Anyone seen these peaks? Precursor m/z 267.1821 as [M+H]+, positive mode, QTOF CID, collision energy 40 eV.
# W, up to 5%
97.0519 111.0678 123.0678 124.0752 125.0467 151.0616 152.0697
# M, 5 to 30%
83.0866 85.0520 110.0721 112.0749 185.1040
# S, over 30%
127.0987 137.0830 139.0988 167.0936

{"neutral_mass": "266.1743", "formula": "C13H22N4O2", "smiles": "c1(NC(=O)COC2CCCCC2)nnc(C(C)C)[nH]1"}
